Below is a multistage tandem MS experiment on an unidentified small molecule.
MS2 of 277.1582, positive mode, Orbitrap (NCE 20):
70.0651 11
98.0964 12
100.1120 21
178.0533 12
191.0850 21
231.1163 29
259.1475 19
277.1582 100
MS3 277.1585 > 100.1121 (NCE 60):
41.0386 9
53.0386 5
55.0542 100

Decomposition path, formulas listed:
C12H25N2O3S+ -(C6H11NO3S)-> C6H14N+
Question: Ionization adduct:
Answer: [M+H]+
Question: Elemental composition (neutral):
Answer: C12H24N2O3S
Question: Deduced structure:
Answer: O=S(=O)(N1CCCCCC1)N1CCCC1CCO
